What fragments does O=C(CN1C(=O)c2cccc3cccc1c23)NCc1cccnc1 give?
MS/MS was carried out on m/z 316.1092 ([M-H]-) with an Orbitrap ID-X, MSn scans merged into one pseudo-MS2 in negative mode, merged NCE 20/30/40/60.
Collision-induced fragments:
**abundant, 30-100%** 168.0452 [C11H6NO-]; 181.0529 [C12H7NO-]; 182.0608 [C12H8NO-]; 316.1088 [C19H14N3O2-]
**less abundant, 5-30%** 153.0583 [C11H7N-]; 154.0662 [C11H8N-]
